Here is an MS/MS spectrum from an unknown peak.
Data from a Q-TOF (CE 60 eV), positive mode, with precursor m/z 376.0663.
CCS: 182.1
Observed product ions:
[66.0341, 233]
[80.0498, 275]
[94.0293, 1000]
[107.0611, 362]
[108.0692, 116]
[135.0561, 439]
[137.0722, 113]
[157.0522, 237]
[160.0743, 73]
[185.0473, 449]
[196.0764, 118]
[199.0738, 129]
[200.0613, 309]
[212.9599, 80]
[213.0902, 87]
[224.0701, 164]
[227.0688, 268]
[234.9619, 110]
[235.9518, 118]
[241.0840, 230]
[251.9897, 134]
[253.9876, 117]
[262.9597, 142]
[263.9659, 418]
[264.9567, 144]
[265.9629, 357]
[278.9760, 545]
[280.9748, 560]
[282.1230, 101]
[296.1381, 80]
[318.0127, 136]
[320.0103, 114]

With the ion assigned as [M+H]+, the free molecule has mass 376.0663 - 1.0073 = 375.0590.
Elemental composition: C17H18BrN3O2, +2.1 ppm, RDBE 10.
Taking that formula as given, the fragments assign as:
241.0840 C13H11N3O2+, loss of C4H8Br
135.0561 C7H7N2O+, loss of C10H12BrNO
108.0692 C6H8N2+, loss of C11H11BrNO2
107.0611 C6H7N2+, loss of C11H12BrNO2
94.0293 C5H4NO+, loss of C12H15BrN2O
80.0498 C5H6N+, loss of C12H13BrN2O2
66.0341 C4H4N+, loss of C13H15BrN2O2
Fragment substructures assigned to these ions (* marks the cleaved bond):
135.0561 *C(=O)c1cnc(C)nc1C
108.0692 *c1cnc(C)nc1C
107.0611 *c1cnc(C)nc1C
The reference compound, Cc1ncc(C(=O)N2CC(C)(C)Oc3cc(Br)ccc32)c(C)n1, has the formula C17H18BrN3O2.
